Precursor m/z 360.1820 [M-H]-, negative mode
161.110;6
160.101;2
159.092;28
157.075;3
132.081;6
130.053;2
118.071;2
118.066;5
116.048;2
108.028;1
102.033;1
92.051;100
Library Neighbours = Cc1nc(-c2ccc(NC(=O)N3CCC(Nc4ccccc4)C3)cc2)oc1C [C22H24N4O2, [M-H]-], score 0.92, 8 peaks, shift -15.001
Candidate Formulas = C11H29F2N7S2 (-0.3 ppm), C21H23N5O (-2.7 ppm), C19H28N3O2P (-7.3 ppm), C12H30Cl2FN7 (-8.6 ppm), C15H25F2N5O3 (-9.1 ppm); 44 CHNOPSFCl formulas within 10 ppm
Formula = C21H23N5O
Fragments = 159.092 C10H11N2-; 157.075 C10H9N2-; 132.081 C9H10N-; 118.066 C8H8N-; 92.051 C6H6N-
Smiles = Cc1c(NC(=O)N2CCC(Nc3ccccc3)C2)cnn1-c1ccccc1
Instrument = Bruker timsTOF Pro 2
Collision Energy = 60 eV
Ccs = 194.7
